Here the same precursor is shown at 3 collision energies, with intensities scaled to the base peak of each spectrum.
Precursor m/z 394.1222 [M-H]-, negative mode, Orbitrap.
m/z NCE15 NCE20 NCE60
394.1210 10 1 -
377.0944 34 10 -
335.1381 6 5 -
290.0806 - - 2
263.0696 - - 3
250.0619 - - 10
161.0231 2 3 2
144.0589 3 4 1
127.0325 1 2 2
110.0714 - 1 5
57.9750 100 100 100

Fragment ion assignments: 377.0944 C21H17N2O3S-, 57.9750 CNS-. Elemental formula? C21H21N3O3S. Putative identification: 3-{3-[(aminocarbothioyl)hydrazono]-1-phenylpentyl}-4-hydroxy-2H-chromen-2-one. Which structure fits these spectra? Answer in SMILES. C(C(CC)=NNC(N)=S)C(c1ccccc1)c1c(O)c2ccccc2oc1=O.
